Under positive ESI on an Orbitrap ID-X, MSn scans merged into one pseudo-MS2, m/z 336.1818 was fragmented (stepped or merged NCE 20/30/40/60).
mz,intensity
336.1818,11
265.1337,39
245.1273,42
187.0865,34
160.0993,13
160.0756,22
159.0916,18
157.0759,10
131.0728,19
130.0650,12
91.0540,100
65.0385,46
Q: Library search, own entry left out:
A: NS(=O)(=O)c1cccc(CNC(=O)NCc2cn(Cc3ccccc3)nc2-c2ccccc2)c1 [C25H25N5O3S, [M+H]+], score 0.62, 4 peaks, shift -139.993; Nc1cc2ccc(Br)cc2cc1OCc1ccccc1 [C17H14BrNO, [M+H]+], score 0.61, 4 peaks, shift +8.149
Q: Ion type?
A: [M+H]+
Q: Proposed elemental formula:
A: C19H21N5O
Q: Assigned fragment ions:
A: 245.1273 C12H15N5O+; 131.0728 C9H9N+; 91.0540 C7H7+
Q: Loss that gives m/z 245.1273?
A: C7H7
Q: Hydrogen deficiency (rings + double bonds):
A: 12
Q: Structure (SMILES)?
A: Cc1ccc(Nc2n[nH]nc2C(=O)N(C)Cc2ccccc2)cc1C
